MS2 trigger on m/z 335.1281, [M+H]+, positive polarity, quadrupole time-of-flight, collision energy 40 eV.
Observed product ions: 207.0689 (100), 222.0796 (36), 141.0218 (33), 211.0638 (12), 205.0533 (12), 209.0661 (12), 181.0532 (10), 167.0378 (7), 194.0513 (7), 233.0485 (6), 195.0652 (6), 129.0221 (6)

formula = C16H19ClN4O2
smiles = OC1(Cc2nc(C3CC3)no2)CCCN(c2ccc(Cl)cn2)C1
name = 1-(5-chloropyridin-2-yl)-3-[(3-cyclopropyl-1,2,4-oxadiazol-5-yl)methyl]piperidin-3-ol
